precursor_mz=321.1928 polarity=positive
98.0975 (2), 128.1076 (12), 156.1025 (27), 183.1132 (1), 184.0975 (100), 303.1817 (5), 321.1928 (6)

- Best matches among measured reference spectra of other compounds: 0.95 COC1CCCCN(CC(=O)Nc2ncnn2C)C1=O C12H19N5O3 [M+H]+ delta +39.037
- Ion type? [M+H]+
- What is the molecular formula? C16H24N4O3
- Structure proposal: COC1CCCCN(CC(=O)NCCc2nccnc2C)C1=O
- Compound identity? 2-(3-methoxy-2-oxoazepan-1-yl)-N-[2-(3-methylpyrazin-2-yl)ethyl]acetamide
- Instrument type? Bruker timsTOF Pro 2
- Which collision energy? 20 eV
- Collision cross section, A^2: 170.5
